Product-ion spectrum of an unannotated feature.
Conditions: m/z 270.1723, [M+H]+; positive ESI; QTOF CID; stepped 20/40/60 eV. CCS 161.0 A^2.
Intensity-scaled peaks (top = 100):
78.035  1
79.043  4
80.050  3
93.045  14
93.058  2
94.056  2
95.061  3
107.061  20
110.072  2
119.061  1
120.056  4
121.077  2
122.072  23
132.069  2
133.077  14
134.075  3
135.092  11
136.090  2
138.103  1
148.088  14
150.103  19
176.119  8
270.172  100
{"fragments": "176.119 C10H14N3+; 150.103 C8H12N3+; 148.088 C8H10N3+; 135.092 C8H11N2+; 133.077 C8H9N2+; 122.072 C6H8N3+; 107.061 C6H7N2+; 93.045 C5H5N2+", "formula": "C15H19N5", "groups": "aniline nitrogen; pyridine; pyrimidine", "smiles": "Cc1cnc(N2CCCN(c3ccncc3)CC2)nc1", "name": "1-(5-methylpyrimidin-2-yl)-4-(pyridin-4-yl)-1,4-diazepane"}
